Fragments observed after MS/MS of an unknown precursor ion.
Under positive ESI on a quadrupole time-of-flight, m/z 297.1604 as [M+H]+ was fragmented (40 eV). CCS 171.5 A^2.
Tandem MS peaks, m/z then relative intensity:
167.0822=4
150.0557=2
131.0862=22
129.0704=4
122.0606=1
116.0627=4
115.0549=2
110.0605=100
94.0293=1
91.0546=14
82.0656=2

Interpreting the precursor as [M+H]+ gives M = 297.1604 - 1.0073, i.e. 296.1531 Da.
23 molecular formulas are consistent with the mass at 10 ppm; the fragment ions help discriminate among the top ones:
C15H21FN2O3 -1.7 ppm, 100%
C18H20N2O2 +2.2 ppm, 100%
C15H24N2O2S -9.2 ppm, 100%
Tied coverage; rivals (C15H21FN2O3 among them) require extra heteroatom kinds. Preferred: C18H20N2O2, +2.2 ppm, RDBE 10.
Formulas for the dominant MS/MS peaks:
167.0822 C8H11N2O2+, loss of C10H10
131.0862 C10H11+, loss of C8H10N2O2
129.0704 C10H9+, loss of C8H12N2O2
116.0627 C9H8+, loss of C9H13N2O2
110.0605 C6H8NO+, loss of C12H13NO
91.0546 C7H7+, loss of C11H14N2O2; benzyl/tropylium
Suggested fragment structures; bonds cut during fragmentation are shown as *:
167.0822 *NC(=O)COc1ccc(C)nc1
131.0862 *C(c1ccccc1)C1CC1
129.0704 *C(c1ccccc1)C1CC1
110.0605 *Oc1ccc(C)nc1
Result: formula C18H20N2O2, SMILES Cc1ccc(OCC(=O)NC(c2ccccc2)C2CC2)cn1
